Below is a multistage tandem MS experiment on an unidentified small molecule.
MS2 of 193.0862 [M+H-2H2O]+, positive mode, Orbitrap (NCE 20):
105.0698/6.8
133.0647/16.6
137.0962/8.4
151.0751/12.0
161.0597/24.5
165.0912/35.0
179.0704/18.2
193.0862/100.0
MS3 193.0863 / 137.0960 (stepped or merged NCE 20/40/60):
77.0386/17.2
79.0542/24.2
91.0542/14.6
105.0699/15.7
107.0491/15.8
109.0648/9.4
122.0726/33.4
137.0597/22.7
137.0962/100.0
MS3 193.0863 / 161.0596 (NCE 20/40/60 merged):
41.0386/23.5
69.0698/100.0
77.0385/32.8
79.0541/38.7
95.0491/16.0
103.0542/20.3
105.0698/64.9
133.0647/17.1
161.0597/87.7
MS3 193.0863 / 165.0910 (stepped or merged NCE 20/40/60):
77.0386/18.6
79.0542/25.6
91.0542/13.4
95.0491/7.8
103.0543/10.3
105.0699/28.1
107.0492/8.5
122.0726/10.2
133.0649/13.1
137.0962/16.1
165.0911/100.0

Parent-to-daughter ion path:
C11H13O3+, minus C2O2 gives C9H13O+
C11H13O3+, minus CH4O gives C10H9O2+
C11H13O3+, minus CO gives C10H13O2+
{"formula": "C11H16O5", "np_class": "Polyketides / Cyclic polyketides / 2-pyrone derivatives", "smiles": "COc1cc(=O)oc(C(C)C(C)O)c1CO", "name": "(7S,8R)-(-)-Chlamydospordiol", "main_family": "Nectriaceae"}
